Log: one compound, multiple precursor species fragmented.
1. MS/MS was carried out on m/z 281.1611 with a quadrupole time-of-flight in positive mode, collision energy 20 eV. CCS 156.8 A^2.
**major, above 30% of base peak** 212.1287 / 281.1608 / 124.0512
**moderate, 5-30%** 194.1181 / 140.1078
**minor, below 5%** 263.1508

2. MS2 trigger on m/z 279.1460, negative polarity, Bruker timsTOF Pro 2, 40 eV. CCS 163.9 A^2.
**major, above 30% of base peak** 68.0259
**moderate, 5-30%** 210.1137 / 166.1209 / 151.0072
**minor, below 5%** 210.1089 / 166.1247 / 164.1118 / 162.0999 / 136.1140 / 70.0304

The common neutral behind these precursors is 280.1538 from 281.1611 as [M+H]+, 280.1533 from 279.1460 as [M-H]-.
Question: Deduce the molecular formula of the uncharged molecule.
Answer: C13H20N4O3
Question: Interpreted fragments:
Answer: from the [M-H]- precursor, 210.1137 C11H16NO3-; 166.1247 C10H16NO-; 68.0259 C2H2N3-
Question: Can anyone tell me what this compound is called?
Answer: 3-{1-[3-(1H-1,2,4-triazol-1-yl)propanoyl]piperidin-3-yl}propanoic acid
Question: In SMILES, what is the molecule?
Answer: O=C(O)CCC1CCCN(C(=O)CCn2cncn2)C1
